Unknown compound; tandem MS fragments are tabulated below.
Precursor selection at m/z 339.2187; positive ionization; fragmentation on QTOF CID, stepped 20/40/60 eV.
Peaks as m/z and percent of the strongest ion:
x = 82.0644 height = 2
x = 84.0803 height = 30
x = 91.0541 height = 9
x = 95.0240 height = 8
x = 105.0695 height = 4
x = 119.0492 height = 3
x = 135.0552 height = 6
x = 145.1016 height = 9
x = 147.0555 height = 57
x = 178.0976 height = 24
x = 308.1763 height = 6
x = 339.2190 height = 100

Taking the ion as [M+H]+, the neutral mass is 339.2187 - 1.0073 = 338.2114 Da.
Of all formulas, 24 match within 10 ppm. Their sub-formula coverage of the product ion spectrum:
C17H27FN4O2 -1.1 ppm, 99%
C12H28ClFN8 +1.4 ppm, 81%
C20H26N4O +2.3 ppm, 99%
C18H31N2O2P -2.6 ppm, 83%
C17H30N4OS -7.7 ppm, 95%
Candidate C20H26N4O preferred (+2.3 ppm, RDBE 10); candidates such as C17H27FN4O2 achieve the same coverage only with more heteroatom kinds.
Sub-formulas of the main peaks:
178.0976 C9H12N3O+, loss of C11H15N
147.0555 C8H7N2O+, loss of C12H20N2
145.1016 C11H13+, loss of C9H14N4O
91.0541 C7H7+, loss of C13H20N4O; benzyl/tropylium
84.0803 C5H10N+, loss of C15H17N3O
Possible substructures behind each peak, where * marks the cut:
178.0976 *C(=O)c1cc(C2CCCN2C)n[nH]1
145.1016 *CCC(C*)c1ccccc1C
91.0541 *c1ccccc1C
84.0803 *C1CCCN1C
Correct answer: Cc1ccccc1C1CCN(C(=O)c2cc(C3CCCN3C)n[nH]2)C1 with formula C20H26N4O
